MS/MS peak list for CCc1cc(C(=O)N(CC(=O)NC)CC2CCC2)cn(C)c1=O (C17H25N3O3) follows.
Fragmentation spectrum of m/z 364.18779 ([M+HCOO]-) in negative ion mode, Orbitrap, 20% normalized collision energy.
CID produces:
44.99772:100 261.16098:44[C15H21N2O2-] 181.09795:22[C9H13N2O2-] 318.18292:13[C17H24N3O3-]
